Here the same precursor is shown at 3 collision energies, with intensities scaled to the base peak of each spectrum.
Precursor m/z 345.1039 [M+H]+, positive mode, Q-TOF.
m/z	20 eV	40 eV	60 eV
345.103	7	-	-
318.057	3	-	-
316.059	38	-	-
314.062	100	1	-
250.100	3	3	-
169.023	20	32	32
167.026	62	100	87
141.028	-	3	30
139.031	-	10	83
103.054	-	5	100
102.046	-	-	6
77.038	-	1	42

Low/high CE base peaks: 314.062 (C14H17ClNO3S+) / 103.054 (C8H7+).
1. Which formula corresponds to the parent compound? C15H21ClN2O3S
2. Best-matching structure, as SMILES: CNS(=O)(=O)CC1CCCN1C(=O)c1cc(C)c(C)cc1Cl
